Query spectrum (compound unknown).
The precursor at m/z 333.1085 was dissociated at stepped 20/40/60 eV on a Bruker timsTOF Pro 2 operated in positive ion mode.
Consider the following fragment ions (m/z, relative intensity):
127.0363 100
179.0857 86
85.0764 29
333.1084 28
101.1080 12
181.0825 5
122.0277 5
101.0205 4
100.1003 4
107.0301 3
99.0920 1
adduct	[M+H]+
formula	C14H18F2N2O3S
groups	amide; sulfonamide; benzene ring; piperazine; aryl fluoride
smiles	CC1CN(C(=O)Cc2cc(F)ccc2F)CCN1S(C)(=O)=O
name	2-(2,5-difluorophenyl)-1-[(3S)-4-methanesulfonyl-3-methylpiperazin-1-yl]ethan-1-one
